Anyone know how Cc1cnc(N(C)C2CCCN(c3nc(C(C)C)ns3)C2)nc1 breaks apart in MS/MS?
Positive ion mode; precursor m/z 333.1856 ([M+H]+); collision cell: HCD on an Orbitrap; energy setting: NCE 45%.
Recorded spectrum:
major (over 30%): 156.0587 210.1058. moderate (5 to 30%): 82.0649 85.0518 109.0758 114.0369 141.0478 182.0745 232.1555 333.1851. minor (up to 5%): 55.0542 71.9901 102.0370 108.0680 124.0866 205.1445.
